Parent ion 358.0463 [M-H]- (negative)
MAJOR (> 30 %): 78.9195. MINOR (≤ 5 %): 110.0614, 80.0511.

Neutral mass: 359.0532
Top-ranked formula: C15H19BrFNO3
For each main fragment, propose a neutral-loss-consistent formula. 110.0614 C6H8NO-; 78.9195 Br-
Loss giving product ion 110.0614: C9H10BrFO2
Which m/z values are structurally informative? 78.9195 = bromide
Inferred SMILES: O=C(NC(CCO)C1CCOCC1)c1ccc(F)cc1Br
Which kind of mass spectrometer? Bruker timsTOF Pro 2
Which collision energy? 60 eV
CCS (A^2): 172.2
